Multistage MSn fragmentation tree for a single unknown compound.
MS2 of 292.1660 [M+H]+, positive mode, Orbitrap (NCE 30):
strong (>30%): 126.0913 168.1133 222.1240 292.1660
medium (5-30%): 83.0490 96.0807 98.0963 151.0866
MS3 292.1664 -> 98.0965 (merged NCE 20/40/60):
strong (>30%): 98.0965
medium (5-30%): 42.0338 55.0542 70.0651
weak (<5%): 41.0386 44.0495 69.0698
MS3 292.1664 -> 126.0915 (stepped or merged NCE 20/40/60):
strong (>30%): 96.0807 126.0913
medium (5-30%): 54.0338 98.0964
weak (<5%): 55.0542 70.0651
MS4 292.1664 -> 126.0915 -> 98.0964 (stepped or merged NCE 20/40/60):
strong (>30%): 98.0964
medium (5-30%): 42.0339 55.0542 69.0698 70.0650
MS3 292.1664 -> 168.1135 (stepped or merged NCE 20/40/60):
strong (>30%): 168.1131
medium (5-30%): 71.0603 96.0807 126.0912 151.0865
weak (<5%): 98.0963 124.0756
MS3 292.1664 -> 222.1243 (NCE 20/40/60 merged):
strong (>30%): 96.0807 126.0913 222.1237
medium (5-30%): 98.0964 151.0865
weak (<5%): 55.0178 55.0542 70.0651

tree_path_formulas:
C15H22N3O3+ -(C9H10N2O3)-> C6H12N+
C15H22N3O3+ -(C8H10N2O2)-> C7H12NO+ -(CO)-> C6H12N+
C15H22N3O3+ -(C7H8O2)-> C8H14N3O+
C15H22N3O3+ -(C4H6O)-> C11H16N3O2+
Formula	C15H21N3O3
Smiles	C1CC2COC(c3noc(C4CC45CCOC5)n3)CN2C1
